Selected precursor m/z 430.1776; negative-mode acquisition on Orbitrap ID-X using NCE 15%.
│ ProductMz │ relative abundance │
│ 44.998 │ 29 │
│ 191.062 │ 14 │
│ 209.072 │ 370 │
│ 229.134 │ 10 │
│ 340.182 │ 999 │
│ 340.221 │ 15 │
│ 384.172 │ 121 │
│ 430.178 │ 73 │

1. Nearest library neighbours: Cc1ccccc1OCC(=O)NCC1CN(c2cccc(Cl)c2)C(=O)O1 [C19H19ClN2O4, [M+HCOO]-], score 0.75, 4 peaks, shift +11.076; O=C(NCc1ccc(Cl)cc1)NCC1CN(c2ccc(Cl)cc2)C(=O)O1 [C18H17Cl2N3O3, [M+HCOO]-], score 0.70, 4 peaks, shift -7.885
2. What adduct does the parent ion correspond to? [M+HCOO]-
3. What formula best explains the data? C21H24FN3O3
4. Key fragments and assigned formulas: 384.172 C21H23FN3O3-; 340.182 C20H23FN3O-
5. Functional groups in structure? urea; carbamate; benzene ring; aryl fluoride
6. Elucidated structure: CC(C)(C)c1ccc(NC(=O)NCC2CN(c3ccc(F)cc3)C(=O)O2)cc1
